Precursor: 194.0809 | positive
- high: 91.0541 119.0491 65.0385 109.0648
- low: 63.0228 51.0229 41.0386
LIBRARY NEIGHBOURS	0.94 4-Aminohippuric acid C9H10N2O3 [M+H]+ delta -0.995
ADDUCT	[M+H]+
CANDIDATE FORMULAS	C8H13F2NS (-0.3 ppm), C10H11NO3 (-1.4 ppm), C5H12ClN5O (+3.0 ppm)
FORMULA	C10H11NO3
FRAGMENTS	119.0491 C8H7O+; 91.0541 C7H7+
CLASS	Organic acids and derivatives > Carboxylic acids and derivatives
GROUPS	carboxylic acid, amide, benzene ring
NAME	3-Methylhippuric acid
SMILES	N(CC(=O)O)C(=O)c1cccc(C)c1
INSTRUMENT	Orbitrap ID-X, MSn scans merged into one pseudo-MS2
COLLISION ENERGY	merged NCE 15/20/40/60
